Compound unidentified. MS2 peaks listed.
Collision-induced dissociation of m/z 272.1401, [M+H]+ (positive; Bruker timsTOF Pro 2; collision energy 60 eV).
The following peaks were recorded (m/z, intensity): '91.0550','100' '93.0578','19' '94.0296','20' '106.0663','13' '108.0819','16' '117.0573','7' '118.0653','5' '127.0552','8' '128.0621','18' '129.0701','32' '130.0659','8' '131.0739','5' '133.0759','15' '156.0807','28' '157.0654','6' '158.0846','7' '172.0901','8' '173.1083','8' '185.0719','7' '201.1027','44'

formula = C15H17N3O2
smiles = C(Cn1nc(-c2ccc(C)cc2)c(C)cc1=O)C(N)=O
